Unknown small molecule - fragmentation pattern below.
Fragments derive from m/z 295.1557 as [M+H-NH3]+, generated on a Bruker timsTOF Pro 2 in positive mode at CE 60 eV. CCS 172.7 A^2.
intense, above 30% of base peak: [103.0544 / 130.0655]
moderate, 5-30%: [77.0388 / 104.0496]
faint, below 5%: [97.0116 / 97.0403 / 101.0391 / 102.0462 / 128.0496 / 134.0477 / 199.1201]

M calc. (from [M+H-NH3]+): 295.1557 + 16.0193 = 311.1750 Da
20 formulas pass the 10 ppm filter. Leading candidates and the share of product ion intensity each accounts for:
C17H21N5O +1.2 ppm, 99%
C14H22FN5O2 -2.5 ppm, 99%
C15H26N3O2P -4.1 ppm, 99%
C16H26ClN3O -4.7 ppm, 97%
C14H25N5OS -9.7 ppm, 99%
Fragment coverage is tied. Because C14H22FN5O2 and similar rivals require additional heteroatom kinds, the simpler C17H21N5O is chosen (+1.2 ppm; RDBE 10).
Breaking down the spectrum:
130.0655 C9H8N+, loss of C8H11N3O
104.0496 C7H6N+, loss of C10H13N3O
103.0544 C8H7+, loss of C9H12N4O
77.0388 C6H5+, loss of C11H14N4O; phenyl
It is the C17H21N5O compound drawn as Nc1ncncc1C(=O)NCc1ccc(CN2CCCC2)cc1.
